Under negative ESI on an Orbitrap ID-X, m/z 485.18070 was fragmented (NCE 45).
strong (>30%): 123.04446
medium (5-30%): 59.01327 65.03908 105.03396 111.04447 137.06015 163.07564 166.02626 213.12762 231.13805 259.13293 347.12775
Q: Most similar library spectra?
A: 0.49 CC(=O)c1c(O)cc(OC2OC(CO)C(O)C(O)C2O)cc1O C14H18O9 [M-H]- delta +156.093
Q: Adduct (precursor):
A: [M-H]-
Q: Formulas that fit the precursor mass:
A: C21H30F4O8 (+0.6 ppm), C26H30O9 (-2.1 ppm), C14H28ClFN10O6 (+2.9 ppm); 153 CHNOPSFCl formulas within 5 ppm
Q: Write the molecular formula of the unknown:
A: C26H30O9
Q: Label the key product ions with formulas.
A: 259.13293 C16H19O3-; 166.02626 C8H6O4-; 123.04446 C7H7O2-
Q: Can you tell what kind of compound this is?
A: Steroids and steroid derivatives
Q: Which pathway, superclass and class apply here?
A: Terpenoids; Triterpenoids
Q: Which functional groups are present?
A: lactone; ketone; alcohol; furan; epoxide
Q: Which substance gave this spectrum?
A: Rutaevin
Q: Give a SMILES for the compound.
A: CC1(C)OC2CC(=O)OCC23C1C(=O)C(O)C1(C)C3CCC2(C)C(c3ccoc3)OC(=O)C3OC321
Q: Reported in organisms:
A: Tetradium glabrifolium, Tetradium ruticarpum, among others
